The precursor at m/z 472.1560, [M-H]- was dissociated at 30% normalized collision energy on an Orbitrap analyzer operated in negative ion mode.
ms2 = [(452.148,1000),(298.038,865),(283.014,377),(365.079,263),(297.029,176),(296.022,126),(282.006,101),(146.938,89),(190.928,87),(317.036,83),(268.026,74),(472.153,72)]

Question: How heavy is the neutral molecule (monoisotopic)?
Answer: 473.1630
Question: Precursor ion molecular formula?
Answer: C23H24ClFN5O3-
Question: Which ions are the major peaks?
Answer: 452.148 C23H23ClN5O3-; 365.079 C19H14ClN4O2-; 282.006 C14H5ClN3O2-
Question: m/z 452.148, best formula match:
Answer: C23H23ClN5O3-
Question: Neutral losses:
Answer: FH (hydrogen fluoride) to 452.148
Question: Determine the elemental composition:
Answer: C23H25ClFN5O3
Question: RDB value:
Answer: 13
Question: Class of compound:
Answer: Organic acids and derivatives > Carboxylic acids and derivatives > Amino acids, peptides, and analogues
Question: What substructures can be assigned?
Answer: amide; methoxy; tertiary amine; aniline nitrogen; benzene ring; piperidine; pyrimidine
Question: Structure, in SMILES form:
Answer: C1CN(CC(=O)NC)CCC1Oc1cc2c(Nc3cccc(Cl)c3F)ncnc2cc1OC
Question: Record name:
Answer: Sapitinib
